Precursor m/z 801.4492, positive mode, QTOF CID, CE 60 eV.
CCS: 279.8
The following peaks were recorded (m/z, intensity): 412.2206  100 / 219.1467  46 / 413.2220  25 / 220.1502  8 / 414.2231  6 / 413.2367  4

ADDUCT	[2M+Na]+
FORMULA	C21H31N3O4
FRAGMENTS	412.2206 C21H31N3NaO4+, 219.1467 C11H20N2NaO+
SMILES	O=C(CC1CCCC1)N1CCN(C(=O)c2[nH]c(C)c(C(=O)OCC)c2C)CC1
